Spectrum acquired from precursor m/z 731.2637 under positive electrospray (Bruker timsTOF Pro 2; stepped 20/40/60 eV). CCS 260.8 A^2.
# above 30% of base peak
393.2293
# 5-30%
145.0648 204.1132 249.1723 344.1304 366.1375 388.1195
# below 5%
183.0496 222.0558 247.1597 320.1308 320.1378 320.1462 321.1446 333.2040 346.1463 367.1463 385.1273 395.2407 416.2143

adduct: [2M+H]+
formula: C18H23NO5S
smiles: C1CCC12CC(C(=O)O)(C(=O)NCc1ccccc1CS(C)(=O)=O)C2
